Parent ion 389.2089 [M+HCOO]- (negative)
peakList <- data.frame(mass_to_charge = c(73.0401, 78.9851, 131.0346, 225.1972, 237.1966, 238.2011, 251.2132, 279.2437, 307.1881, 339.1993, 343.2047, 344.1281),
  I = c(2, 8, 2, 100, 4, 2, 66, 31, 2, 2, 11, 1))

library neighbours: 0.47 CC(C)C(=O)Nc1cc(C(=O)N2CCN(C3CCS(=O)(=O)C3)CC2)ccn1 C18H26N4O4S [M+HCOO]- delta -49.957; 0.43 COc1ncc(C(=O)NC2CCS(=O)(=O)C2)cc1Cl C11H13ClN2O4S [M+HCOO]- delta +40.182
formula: C17H32N2O3S
fragments: 343.2047 C17H31N2O3S-; 279.2437 C17H31N2O-; 251.2132 C15H27N2O-; 237.1966 C14H25N2O-; 225.1972 C13H25N2O-; 78.9851 CH3O2S-
groups: amide, sulfone, tertiary amine
smiles: CC(C)(C)C1CCCC(NC(=O)CN2CCS(=O)(=O)CC2)CC1
instrument: Bruker timsTOF Pro 2
collision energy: 40 eV
ccs: 196.3
